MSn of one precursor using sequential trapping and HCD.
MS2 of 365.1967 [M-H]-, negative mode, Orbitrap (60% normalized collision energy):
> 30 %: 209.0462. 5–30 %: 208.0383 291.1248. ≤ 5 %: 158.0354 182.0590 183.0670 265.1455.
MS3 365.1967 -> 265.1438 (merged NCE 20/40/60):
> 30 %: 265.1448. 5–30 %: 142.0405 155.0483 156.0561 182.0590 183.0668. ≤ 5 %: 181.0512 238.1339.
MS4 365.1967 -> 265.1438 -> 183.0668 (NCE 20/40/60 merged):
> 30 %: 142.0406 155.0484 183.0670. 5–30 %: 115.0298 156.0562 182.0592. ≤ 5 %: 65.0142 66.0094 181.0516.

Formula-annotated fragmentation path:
C21H25N4O2- -(C5H8O2)-> C16H17N4- -(C6H10)-> C10H7N4-
1. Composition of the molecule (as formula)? C21H26N4O2
2. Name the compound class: Diazanaphthalenes / Benzodiazines
3. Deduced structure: CCC(C)OC(=O)c1c(N)n(C2CCCCC2)c2nc3ccccc3nc12
